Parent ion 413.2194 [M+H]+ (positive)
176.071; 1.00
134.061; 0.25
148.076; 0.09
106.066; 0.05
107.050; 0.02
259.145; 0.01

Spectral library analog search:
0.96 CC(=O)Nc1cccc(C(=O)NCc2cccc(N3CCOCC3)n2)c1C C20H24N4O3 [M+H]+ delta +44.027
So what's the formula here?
C22H28N4O4
Major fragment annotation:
176.071 C10H10NO2+; 148.076 C9H10NO+; 134.061 C8H8NO+
Suggested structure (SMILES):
c1ccc(C(=O)N2CCCCC2c2nnc(C3CCOCC3)o2)c(C)c1NC(C)=O
MS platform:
Bruker timsTOF Pro 2
Which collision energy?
40 eV
Collision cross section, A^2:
200.0
